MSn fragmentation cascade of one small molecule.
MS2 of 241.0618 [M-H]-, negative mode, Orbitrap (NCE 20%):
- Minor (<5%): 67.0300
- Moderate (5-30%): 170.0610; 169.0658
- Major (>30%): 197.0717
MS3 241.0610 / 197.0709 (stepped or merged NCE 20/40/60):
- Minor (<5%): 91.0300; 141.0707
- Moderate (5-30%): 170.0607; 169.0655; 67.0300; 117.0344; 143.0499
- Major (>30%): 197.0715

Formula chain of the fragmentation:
C13H9N2O3-, minus CO2 gives C12H9N2O-
What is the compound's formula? C13H10N2O3. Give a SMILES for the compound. O=C(O)c1oc2ccccc2c1Cn1cccn1.
